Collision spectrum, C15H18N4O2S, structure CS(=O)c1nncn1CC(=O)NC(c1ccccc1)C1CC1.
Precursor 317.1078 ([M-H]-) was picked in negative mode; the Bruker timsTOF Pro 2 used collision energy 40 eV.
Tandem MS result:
(66.0085;0.04) "C2N3-"
(81.0336;0.92) "C5H5O-"
(87.9728;0.03)
(111.9984;0.12) "C3H2N3S-"
(114.9848;1.00)
(127.9915;0.04) "C3H2N3OS-"
(129.0003;0.15)
(130.0090;0.43) "C3H4N3OS-"
(228.1120;0.03)
